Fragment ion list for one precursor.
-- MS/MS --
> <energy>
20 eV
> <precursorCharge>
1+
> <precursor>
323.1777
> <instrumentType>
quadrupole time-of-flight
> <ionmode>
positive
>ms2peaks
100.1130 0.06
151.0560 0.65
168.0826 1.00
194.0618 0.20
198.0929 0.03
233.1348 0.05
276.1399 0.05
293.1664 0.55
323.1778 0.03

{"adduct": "[M+H]+", "neutral_mass": "322.1693", "precursor_ion": "C17H24FN2O3+", "formula": "C17H23FN2O3", "name": "1-[2-(6-fluoro-2,4-dihydro-1,3-benzodioxin-8-yl)ethyl]-3-(hex-5-en-3-yl)urea", "smiles": "C=CCC(CC)NC(=O)NCCc1cc(F)cc2c1OCOC2"}
